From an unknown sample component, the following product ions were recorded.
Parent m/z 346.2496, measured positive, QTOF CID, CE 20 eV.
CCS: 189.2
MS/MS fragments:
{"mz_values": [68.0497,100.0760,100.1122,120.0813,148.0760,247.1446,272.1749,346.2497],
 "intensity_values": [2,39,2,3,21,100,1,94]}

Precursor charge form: [M+H]+. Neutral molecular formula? C20H31N3O2. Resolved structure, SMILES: COC1CNC(C(=O)NCC(c2ccccc2)N2CCC(C)CC2)C1. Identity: (2R,4S)-4-methoxy-N-[2-(4-methylpiperidin-1-yl)-2-phenylethyl]pyrrolidine-2-carboxamide.
